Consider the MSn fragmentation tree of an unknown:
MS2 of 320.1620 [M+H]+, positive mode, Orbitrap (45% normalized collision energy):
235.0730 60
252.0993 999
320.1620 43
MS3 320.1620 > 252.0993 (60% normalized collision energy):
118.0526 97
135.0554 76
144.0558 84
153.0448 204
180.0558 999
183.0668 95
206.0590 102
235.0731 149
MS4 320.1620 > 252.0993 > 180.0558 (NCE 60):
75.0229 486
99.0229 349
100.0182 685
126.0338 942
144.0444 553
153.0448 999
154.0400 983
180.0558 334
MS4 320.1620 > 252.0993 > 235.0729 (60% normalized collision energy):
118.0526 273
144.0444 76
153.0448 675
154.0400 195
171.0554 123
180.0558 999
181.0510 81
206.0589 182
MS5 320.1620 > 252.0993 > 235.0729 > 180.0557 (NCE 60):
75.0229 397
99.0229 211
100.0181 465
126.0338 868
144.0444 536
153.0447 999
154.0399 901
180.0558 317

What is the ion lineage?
C17H18N7+ -(C5H8)-> C12H10N7+ -(H3N)-> C12H7N6+ -(CHN3)-> C11H6N3+
Formula: C17H17N7
Smiles: Nc1ncnc2c1c(-c1cnc3[nH]ccc3c1)nn2C1CCCC1
